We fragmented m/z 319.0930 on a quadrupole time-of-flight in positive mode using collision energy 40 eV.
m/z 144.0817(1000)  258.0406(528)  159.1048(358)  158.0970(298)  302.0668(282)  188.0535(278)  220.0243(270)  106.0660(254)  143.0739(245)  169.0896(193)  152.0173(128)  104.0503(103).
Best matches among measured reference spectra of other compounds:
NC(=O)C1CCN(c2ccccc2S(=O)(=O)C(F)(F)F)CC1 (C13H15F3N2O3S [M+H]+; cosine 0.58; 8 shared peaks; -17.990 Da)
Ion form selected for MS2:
[M+H]+
What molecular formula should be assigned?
C13H16F2N2O3S
Determine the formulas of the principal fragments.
258.0406 C11H10F2NO2S+, 159.1048 C11H13N+, 158.0970 C11H12N+
Assigned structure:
NC(=O)CC1CCN(c2ccccc2S(=O)(=O)C(F)F)C1
